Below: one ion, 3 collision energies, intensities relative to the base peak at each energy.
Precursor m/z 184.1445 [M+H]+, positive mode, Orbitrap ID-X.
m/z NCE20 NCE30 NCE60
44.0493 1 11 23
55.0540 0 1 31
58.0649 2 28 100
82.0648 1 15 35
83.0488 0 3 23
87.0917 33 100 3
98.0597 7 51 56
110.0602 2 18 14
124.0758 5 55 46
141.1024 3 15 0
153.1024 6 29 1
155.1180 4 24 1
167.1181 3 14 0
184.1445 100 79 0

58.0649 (C3H8N+) becomes the base peak at high energy, while 184.1445 (C9H18N3O+) holds that role at low energy.
1. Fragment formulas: 167.1181 C9H15N2O+; 155.1180 C8H15N2O+; 153.1024 C8H13N2O+; 141.1024 C7H13N2O+; 124.0758 C7H10NO+; 110.0602 C6H8NO+; 98.0597 C5H8NO+; 87.0917 C4H11N2+
2. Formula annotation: C9H17N3O
3. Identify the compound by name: 1-methyl-1,4,9-triazaspiro[5.5]undecan-5-one
4. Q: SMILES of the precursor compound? C1CN(C)C2(CCNCC2)C(=O)N1
